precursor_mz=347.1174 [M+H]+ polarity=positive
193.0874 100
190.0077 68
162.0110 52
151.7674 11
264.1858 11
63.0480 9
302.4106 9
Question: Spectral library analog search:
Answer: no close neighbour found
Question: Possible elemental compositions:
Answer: C16H18N4O3S (+0.5 ppm), C9H12F6N8 (+3.5 ppm), C16H15FN4O4 (+6.9 ppm), C11H16ClFN8O2 (+9.4 ppm), C18H22Cl2F2 (+10.0 ppm); 88 CHNOPSFCl formulas within 10 ppm
Question: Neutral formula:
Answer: C16H18N4O3S
Question: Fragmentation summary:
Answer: 190.0077 C8H4N3OS+; 162.0110 C7H4N3S+
Question: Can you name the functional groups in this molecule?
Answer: carboxylic acid, amide, piperidine, thiazole, pyrimidine
Question: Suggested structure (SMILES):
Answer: O=C(O)CCC1CCCN(C(=O)c2csc(-c3ncccn3)n2)C1
Question: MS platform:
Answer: Bruker timsTOF Pro 2
Question: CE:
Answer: 40 eV
Question: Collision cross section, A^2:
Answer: 171.0
